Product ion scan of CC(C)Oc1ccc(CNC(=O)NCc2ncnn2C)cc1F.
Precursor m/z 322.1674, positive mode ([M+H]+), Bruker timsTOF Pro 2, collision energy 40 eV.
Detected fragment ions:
139.062 41
125.040 999
113.083 188
105.034 28
96.056 233
84.056 199
77.039 26
CCS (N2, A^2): 180.1
